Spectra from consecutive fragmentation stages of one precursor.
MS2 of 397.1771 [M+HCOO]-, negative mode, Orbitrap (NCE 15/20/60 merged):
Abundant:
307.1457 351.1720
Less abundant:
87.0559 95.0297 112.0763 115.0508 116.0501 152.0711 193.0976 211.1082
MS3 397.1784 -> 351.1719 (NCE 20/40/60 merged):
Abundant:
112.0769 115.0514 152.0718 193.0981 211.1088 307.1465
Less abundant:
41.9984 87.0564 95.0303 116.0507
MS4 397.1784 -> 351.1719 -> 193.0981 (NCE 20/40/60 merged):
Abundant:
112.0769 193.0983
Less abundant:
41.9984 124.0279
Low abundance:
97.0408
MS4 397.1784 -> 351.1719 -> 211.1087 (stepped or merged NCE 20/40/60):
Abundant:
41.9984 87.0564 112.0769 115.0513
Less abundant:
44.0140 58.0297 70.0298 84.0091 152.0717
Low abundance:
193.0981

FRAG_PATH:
C19H26FN2O6- -(CH2O2)-> C18H24FN2O4- -(C8H11FO2)-> C10H13N2O2-
C19H26FN2O6- -(CH2O2)-> C18H24FN2O4- -(C8H9FO)-> C10H15N2O3-
{"formula": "C18H25FN2O4", "smiles": "CC(O)C(NC(=O)C1CCCC1)C(=O)NCC(O)c1ccccc1F"}
